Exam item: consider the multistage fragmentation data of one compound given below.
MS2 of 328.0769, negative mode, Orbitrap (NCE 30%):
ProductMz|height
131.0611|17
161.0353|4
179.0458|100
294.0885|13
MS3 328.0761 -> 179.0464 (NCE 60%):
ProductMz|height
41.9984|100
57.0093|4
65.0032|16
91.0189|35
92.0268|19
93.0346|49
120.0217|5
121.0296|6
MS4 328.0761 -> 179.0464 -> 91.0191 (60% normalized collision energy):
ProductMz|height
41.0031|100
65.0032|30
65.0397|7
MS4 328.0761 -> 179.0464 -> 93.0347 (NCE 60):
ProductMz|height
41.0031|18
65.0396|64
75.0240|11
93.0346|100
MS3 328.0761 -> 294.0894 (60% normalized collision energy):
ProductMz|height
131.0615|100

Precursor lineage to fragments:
C16H14N3O3S- -(C8H7NS)-> C8H7N2O3- -(C2H4N2O2)-> C6H3O-
C16H14N3O3S- -(C8H7NS)-> C8H7N2O3- -(C2H2N2O2)-> C6H5O-
C16H14N3O3S- -(H2S)-> C16H12N3O3-
Q: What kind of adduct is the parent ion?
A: [M-H]-
Q: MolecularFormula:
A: C16H15N3O3S
Q: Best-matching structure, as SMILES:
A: Cc1cccc(NC(=S)NNC(=O)c2ccc3c(c2)OCO3)c1
Q: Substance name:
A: 2-(1,3-benzodioxol-5-ylcarbonyl)-N-(3-methylphenyl)hydrazinecarbothioamide
